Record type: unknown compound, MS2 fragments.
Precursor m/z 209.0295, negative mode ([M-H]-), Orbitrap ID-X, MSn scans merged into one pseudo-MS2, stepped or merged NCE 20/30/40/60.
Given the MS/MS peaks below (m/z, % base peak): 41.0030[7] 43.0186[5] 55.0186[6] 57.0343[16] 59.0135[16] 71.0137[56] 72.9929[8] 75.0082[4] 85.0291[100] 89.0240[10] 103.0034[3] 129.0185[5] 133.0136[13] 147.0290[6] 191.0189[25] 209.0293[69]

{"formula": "C6H10O8", "groups": "carboxylic acid, alcohol", "smiles": "O=C(O)C(O)C(O)C(O)C(O)C(=O)O", "name": "mucic acid"}
